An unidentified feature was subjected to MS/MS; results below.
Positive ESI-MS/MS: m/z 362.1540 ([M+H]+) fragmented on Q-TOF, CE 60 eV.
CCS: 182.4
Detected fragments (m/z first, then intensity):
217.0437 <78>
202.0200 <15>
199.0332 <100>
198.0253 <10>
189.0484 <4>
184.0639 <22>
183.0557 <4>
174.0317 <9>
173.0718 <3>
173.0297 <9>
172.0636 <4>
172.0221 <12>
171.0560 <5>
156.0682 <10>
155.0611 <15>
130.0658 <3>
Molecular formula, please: C18H23N3O3S. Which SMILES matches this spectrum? C(N(C)C(=O)Nc1cccnc1-c1csc(C)c1)C1(O)CCOCC1.
